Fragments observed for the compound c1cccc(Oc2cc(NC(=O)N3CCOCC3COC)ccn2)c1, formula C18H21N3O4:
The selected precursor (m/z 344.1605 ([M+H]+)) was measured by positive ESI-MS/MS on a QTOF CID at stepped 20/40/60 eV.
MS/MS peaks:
strong (>30%): 213.0666 344.1610
medium (5-30%): 119.0246 132.1026 137.0353
weak (<5%): 77.0396 98.0607 185.0714
CCS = 182.7
